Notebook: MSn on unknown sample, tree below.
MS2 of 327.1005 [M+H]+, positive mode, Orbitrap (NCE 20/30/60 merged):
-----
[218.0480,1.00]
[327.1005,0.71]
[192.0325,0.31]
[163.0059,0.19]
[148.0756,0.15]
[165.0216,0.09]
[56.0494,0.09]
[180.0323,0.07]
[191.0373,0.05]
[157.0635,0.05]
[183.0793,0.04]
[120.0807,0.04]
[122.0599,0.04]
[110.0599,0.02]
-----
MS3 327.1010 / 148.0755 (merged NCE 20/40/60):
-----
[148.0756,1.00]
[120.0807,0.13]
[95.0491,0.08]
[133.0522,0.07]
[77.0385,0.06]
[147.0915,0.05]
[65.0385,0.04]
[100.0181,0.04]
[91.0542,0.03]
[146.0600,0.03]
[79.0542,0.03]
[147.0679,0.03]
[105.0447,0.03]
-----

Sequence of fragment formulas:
C17H16ClN4O+, minus C8H6ClN3 gives C9H10NO+
Question: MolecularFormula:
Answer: C17H15ClN4O
Question: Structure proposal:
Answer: Cc1cc(OC2CN(c3ncnc4ccc(Cl)cc34)C2)ccn1
